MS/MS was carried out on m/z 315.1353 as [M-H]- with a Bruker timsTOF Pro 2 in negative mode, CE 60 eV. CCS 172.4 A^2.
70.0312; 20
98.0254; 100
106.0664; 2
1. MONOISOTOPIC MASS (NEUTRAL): 316.1423
2. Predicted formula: C17H20N2O4
3. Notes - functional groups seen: amide; imide; benzene ring
4. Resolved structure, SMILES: O=C1CC(Cc2ccc(NC(=O)CC3CCCO3)cc2)C(=O)N1
